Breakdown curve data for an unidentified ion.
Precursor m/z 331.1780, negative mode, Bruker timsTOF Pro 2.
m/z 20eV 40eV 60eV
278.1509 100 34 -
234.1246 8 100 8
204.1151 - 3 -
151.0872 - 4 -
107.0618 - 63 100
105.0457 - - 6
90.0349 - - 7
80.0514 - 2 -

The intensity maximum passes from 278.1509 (C14H20N3O3-) at low energy to 107.0618 (C6H7N2-) at high energy.
Which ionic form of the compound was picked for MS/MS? [M-H]-
Fragment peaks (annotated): 278.1509 C14H20N3O3-, 234.1246 C12H16N3O2-, 107.0618 C6H7N2-
Predicted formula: C17H24N4O3
Structure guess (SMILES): CC1Cc2c(C(=O)N(CCC#N)C3CCOCC3)n[nH]c2C(C)O1
